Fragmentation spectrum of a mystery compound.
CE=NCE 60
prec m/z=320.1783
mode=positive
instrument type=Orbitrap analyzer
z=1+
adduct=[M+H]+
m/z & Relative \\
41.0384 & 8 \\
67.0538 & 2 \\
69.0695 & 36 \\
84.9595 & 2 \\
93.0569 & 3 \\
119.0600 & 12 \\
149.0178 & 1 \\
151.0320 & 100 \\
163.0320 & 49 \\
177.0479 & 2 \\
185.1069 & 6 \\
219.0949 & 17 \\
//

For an [M+H]+ ion, the uncharged species has mass 320.1783 - 1.0073 = 319.1710 Da.
Considering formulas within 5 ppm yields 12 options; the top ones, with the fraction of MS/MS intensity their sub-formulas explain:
C16H27ClFNO2 -1.3 ppm, 83%
C10H22FN9S +2.3 ppm, 70%
C17H25N3OS -2.5 ppm, 99%
C11H24F3N3O4 -2.7 ppm, 28%
C17H22FN3O2 +4.4 ppm, 28%
m/z 119.0600 cannot arise from C16H27ClFNO2, but from C17H25N3OS it is readily C7H7N2+.
The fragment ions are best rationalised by C17H25N3OS (delta -2.5 ppm, RDBE 7).
Key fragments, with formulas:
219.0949 C12H15N2S+, loss of C5H11NO
163.0320 C8H7N2S+, loss of C9H19NO
151.0320 C7H7N2S+, loss of C10H19NO
119.0600 C7H7N2+, loss of C10H19NOS
69.0695 C5H9+, loss of C12H17N3OS
Suggested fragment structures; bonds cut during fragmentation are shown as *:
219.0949 *C(=S)Nc1ccccc1N1CCCCC1
151.0320 *NC(=S)Nc1ccccc1*
69.0695 *CCCCC*
Structure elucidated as CCCCC(=O)NC(=S)Nc1ccccc1N1CCCCC1; its formula is C17H25N3OS.
